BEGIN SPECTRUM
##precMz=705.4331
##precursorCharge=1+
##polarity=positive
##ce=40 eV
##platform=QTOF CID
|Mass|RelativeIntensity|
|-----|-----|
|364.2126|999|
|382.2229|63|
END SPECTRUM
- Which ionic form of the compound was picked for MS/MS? [2M+Na]+
- Neutral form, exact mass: 341.2216
- Which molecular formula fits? C19H27N5O
